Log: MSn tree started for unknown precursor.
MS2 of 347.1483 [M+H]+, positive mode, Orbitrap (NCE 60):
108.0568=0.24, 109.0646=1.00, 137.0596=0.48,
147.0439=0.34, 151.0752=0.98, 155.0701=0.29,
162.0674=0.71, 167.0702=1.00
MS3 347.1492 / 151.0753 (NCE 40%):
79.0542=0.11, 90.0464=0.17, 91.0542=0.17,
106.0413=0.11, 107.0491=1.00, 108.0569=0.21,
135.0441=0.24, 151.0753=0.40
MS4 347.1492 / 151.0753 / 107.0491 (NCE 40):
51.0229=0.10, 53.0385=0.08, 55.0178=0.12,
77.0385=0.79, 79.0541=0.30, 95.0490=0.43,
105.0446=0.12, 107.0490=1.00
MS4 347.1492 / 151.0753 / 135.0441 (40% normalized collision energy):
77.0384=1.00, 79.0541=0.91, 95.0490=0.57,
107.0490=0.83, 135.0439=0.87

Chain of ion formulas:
C19H23O6+, minus C10H12O4 gives C9H11O2+, minus C2H4O gives C7H7O+
C19H23O6+, minus C10H12O4 gives C9H11O2+, minus CH4 gives C8H7O2+
What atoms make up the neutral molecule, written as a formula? C19H22O6
Identify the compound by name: Catechin tetramethylether
Report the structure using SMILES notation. COc1cc(OC)c2c(c1)OC(c1ccc(OC)c(OC)c1)C(O)C2
